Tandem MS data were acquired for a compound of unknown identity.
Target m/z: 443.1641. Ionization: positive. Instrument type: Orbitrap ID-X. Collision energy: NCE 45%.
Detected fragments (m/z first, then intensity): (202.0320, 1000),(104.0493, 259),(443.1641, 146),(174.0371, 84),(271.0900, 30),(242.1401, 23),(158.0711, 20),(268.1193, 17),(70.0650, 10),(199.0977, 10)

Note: [M+H]+ assumed; M = 443.1641 - 1.0073 = 442.1568 Da.
formula_candidates=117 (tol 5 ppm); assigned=C24H22N6OS; error=-1.7 ppm; rdbe=17
Peak-by-peak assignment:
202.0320 C11H8NOS+, loss of C13H15N5
174.0371 C10H8NS+, loss of C14H15N5O
Portions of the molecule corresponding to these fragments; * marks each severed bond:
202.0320 *C(=O)c1sc(-c2ccccc2)nc1C
174.0371 *c1sc(-c2ccccc2)nc1C
Match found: C24H22N6OS / Cc1nc(-c2ccccc2)sc1C(=O)N1CCN(c2ccc(-c3ccncc3)nn2)CC1
